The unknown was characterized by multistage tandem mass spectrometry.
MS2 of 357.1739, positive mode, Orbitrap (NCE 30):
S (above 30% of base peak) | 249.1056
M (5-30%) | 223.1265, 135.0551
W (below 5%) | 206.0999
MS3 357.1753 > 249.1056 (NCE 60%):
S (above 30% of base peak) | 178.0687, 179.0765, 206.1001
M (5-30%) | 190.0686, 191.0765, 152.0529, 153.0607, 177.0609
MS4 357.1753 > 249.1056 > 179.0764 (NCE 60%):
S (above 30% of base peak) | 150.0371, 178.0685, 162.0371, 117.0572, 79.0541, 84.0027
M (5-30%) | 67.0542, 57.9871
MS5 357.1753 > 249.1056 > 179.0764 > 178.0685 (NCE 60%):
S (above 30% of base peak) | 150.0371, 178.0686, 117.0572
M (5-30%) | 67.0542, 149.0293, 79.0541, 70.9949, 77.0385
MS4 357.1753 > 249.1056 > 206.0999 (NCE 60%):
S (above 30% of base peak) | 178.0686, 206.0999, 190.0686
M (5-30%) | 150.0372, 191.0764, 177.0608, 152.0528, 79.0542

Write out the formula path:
C19H25N4OS+ -(C6H8N2)-> C13H17N2OS+ -(C3H4NO)-> C10H13NS+ -(H)-> C10H12NS+
C19H25N4OS+ -(C6H8N2)-> C13H17N2OS+ -(CHNO)-> C12H16NS+
How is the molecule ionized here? [M+H]+
Formula: C19H24N4OS
SMILES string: O=C(NCc1ccncc1)N1CCC(c2nc3c(s2)CCCC3)CC1
